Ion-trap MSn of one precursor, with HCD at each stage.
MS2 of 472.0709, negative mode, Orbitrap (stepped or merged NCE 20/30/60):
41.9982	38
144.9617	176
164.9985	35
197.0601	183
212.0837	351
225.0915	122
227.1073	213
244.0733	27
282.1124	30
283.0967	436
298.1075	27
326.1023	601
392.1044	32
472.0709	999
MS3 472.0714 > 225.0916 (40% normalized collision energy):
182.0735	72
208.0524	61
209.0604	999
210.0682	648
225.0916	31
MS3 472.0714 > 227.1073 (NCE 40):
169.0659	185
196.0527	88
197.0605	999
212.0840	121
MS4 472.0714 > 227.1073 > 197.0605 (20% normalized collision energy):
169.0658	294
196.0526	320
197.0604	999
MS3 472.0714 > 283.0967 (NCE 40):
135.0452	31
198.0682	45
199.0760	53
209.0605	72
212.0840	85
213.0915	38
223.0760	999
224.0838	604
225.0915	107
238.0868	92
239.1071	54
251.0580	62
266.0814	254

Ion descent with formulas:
C24H20Cl2NO5- -(C9H7Cl2NO3)-> C15H13O2-
C24H20Cl2NO5- -(C9H5Cl2NO3)-> C15H15O2- -(C2H6)-> C13H9O2-
C24H20Cl2NO5- -(C7H5Cl2NO)-> C17H15O4-
Adduct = [M-H]-
Formula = C24H21Cl2NO5
Smiles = COc1cccc(OC)c1-c1ccc(CC(NC(=O)c2c(Cl)cccc2Cl)C(=O)O)cc1
